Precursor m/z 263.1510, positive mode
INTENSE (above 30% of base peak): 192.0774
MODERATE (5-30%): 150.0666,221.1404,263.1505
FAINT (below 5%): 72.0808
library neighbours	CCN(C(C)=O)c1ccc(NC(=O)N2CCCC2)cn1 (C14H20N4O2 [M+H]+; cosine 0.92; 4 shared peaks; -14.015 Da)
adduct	[M+H]+
neutral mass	262.1430
formula	C13H18N4O2
fragments	221.1404 C11H17N4O+; 192.0774 C9H10N3O2+; 150.0666 C7H8N3O+; 72.0808 C4H10N+
smiles	CC(=O)N(C)c1ccc(NC(=O)N2CCCC2)cn1
name	N-[6-(N-methylacetamido)pyridin-3-yl]pyrrolidine-1-carboxamide
instrument	Bruker timsTOF Pro 2
collision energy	20 eV
ccs	161.9
